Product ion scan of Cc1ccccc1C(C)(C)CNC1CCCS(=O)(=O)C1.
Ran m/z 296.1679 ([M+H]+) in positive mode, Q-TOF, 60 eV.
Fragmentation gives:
77.0391 -- 20 C6H5+
79.0549 -- 19 C6H7+
91.0548 -- 5 C7H7+
103.0551 -- 18
105.0705 -- 100
117.0708 -- 2 C9H9+
119.0864 -- 4 C9H11+
Ion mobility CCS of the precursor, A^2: 167.7
